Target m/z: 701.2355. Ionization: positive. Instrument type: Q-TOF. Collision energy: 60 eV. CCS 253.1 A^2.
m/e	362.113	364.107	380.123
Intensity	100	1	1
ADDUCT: [2M+Na]+
FORMULA: C13H20F3N3O2S
